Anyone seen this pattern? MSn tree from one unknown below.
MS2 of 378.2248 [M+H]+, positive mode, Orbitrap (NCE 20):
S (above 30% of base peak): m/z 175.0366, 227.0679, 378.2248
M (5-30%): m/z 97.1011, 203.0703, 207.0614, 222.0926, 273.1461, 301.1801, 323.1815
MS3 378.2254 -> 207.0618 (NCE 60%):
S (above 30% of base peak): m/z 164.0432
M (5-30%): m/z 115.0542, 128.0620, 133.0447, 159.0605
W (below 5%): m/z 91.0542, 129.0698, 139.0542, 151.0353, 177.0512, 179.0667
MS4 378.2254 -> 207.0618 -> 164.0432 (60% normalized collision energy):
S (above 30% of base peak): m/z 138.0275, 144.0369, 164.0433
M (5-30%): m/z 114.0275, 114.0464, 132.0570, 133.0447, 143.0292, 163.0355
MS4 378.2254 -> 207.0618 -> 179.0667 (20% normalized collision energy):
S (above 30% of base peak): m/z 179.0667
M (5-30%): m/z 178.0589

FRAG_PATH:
C19H31F3NO3+ -(C7H22FNO2)-> C12H9F2O+ -(C2H3O)-> C10H6F2+
C19H31F3NO3+ -(C7H22FNO2)-> C12H9F2O+ -(CO)-> C11H9F2+
Candidate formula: C19H30F3NO3
Structure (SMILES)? CCCCCCCOc1ccc(CCC(N)(CO)CO)cc1C(F)(F)F
Molecule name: Amiselimod
